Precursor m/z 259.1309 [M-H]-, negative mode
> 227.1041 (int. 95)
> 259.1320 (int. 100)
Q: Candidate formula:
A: C12H16N6O
Q: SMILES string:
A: c1cnc(N2CC(OC)C(c3c[nH]nn3)C2)nc1C
Q: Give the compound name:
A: 2-[(3S,4S)-3-methoxy-4-(1H-1,2,3-triazol-4-yl)pyrrolidin-1-yl]-4-methylpyrimidine
Q: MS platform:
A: Bruker timsTOF Pro 2
Q: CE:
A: 20 eV
Q: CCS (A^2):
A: 168.7
